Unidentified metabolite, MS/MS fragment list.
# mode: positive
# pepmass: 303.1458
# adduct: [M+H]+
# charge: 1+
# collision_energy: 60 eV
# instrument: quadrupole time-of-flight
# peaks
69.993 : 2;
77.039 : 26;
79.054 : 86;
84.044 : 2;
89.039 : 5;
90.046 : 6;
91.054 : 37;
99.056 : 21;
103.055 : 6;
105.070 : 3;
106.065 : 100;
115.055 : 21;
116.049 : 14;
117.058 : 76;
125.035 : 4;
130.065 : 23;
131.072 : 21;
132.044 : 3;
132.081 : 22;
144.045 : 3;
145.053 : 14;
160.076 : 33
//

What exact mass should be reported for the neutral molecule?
302.1379
What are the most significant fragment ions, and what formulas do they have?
160.076 C10H10NO+; 117.058 C8H7N+; 106.065 C7H8N+; 91.054 C7H7+; 79.054 C6H7+
Telltale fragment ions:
91.054 = benzyl/tropylium, 77.039 = phenyl
Which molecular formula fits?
C15H18N4O3
Substructure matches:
amide, primary amine, benzene ring
Q: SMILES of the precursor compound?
Cc1cc(NC(=O)CN(C)C(=O)C(N)c2ccccc2)no1
